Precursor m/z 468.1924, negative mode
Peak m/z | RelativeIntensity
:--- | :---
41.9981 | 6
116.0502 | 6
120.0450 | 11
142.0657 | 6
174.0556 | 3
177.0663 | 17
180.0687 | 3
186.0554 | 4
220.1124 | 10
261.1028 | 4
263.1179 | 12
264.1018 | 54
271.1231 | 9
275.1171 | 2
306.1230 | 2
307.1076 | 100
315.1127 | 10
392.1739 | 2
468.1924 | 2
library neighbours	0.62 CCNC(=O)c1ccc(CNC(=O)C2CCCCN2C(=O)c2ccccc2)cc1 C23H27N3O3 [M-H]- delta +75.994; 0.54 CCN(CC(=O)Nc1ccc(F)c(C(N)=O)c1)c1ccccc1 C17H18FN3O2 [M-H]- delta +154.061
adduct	[M-H]-
neutral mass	469.2002
candidate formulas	C16H27F4N9OS (+0.3 ppm), C28H27N3O4 (-1.0 ppm), C12H30ClF2N9O6 (+4.5 ppm); 101 CHNOPSFCl formulas within 5 ppm
formula	C28H27N3O4
fragments	315.1127 C20H15N2O2-, 307.1076 C18H15N2O3-, 271.1231 C19H15N2-, 264.1018 C17H14NO2-, 263.1179 C17H15N2O-, 177.0663 C9H9N2O2-, 120.0450 C7H6NO-, 41.9981 CNO-
diagnostic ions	41.9981 = cyanate
smiles	COC(=O)C(Cc1ccccc1)NC(=O)C(Cc1c[nH]c2ccccc12)NC(=O)c1ccccc1
instrument	Orbitrap ID-X
collision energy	30% (normalized)
